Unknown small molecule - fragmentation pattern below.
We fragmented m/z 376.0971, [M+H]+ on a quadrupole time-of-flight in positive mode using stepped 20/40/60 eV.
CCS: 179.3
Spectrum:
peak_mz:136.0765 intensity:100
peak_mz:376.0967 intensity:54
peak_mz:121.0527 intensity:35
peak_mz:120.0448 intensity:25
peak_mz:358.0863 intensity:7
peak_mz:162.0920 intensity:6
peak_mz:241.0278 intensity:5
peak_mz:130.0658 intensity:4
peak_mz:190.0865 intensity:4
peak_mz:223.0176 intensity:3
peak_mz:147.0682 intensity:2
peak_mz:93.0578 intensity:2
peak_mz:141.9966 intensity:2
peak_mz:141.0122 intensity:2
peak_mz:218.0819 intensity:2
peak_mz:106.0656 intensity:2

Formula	C17H17N3O5S
Smiles	COc1ccccc1N1CC(C(=O)NCc2nc(C(=O)O)cs2)CC1=O
Name	2-({[1-(2-methoxyphenyl)-5-oxopyrrolidin-3-yl]formamido}methyl)-1,3-thiazole-4-carboxylic acid
